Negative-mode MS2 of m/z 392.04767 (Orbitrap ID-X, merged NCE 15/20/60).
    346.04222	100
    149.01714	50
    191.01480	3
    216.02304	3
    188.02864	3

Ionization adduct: [M+HCOO]-
Neutral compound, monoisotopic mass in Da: 347.0495
What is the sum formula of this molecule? C16H14ClN3O2S
Determine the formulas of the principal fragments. 346.04222 C16H13ClN3O2S-
Unsaturation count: 11
What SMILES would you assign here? c1(C(O)CNC(=O)c2cn[nH]c2-c2ccsc2)cccc(Cl)c1
